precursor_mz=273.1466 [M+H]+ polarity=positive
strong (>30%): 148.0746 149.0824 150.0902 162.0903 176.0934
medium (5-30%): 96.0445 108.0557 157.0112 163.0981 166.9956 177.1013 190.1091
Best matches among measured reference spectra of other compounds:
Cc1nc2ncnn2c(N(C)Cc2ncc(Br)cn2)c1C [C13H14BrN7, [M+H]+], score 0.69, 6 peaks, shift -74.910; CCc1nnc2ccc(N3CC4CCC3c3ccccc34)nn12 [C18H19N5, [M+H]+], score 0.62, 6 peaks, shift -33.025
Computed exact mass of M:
272.1386
Empirical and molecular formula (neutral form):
C13H16N6O
2D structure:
Cc1cc(CN(C)c2c(C)c(C)nc3ncnn23)no1
MS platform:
Orbitrap ID-X
Collision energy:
NCE 45
